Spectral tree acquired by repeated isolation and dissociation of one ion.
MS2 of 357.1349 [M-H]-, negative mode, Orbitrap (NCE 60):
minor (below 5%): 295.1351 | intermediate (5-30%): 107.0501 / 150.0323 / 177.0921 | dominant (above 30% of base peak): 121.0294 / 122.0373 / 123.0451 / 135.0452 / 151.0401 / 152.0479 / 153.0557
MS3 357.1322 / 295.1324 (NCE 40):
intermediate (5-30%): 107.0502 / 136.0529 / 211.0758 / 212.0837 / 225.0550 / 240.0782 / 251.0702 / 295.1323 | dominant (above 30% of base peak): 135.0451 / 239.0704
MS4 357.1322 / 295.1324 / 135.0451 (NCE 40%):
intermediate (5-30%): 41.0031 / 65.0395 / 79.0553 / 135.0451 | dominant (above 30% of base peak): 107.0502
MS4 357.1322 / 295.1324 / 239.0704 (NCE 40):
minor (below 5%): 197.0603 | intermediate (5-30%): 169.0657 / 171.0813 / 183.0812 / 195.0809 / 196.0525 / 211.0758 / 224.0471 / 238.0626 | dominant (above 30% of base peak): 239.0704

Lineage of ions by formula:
C20H21O6-, minus CH2O3 gives C19H19O3-, minus C11H12O gives C8H7O2-
C20H21O6-, minus CH2O3 gives C19H19O3-, minus C4H8 gives C15H11O3-
State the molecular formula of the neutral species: C20H22O6
What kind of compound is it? Diphenylethers
Origin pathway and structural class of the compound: Polyketides > Diphenyl ethers (DPEs) > Fungal DPEs
SMILES: CC(C)=CCc1ccc(Oc2c(O)cc(C)cc2CO)c(C(=O)O)c1O
Any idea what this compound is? 2-Hydroxy-6-[2-hydroxy-6-(hydroxymethyl)-4-methyl-phenoxy]-3-(3-methylbut-2-enyl)benzoic acid
